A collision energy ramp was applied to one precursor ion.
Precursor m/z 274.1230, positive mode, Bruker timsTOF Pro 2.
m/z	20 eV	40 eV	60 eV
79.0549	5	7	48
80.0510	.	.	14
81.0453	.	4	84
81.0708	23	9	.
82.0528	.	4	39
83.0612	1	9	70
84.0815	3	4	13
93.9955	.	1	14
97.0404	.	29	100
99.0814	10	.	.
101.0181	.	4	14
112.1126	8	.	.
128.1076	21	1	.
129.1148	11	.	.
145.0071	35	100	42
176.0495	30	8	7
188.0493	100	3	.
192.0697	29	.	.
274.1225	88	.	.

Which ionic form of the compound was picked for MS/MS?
[M+H]+
Give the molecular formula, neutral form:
C11H19N3O3S
Structure, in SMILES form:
CN(CC1CCCOC1)S(=O)(=O)c1ccnn1C
